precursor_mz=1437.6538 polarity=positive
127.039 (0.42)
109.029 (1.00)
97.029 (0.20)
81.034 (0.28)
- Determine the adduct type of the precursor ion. [M+H]+
- Formula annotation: C67H104O33
- DBE: 16
- NPClassifier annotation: Terpenoids; Triterpenoids
- Inferred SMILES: CC(=O)OCC1OC(OC2C(O)COC(OC3C(O)C(C)(C)CC4C5=CCC6C7(C)CCC(OC8OC(C(=O)O)C(O)C(O)C8OC8OC(CO)C(O)C(O)C8OC8OC(CO)C(O)C(O)C8O)C(C)(CO)C7CCC6(C)C5(C)CCC43C)C2O)C(OC(C)=O)C(OC(C)=O)C1OC(C)=O
- What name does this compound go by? soyasaponin Ab
- Taxa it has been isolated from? Glycine max
- Instrument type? Orbitrap ID-X
- Energy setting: NCE 60
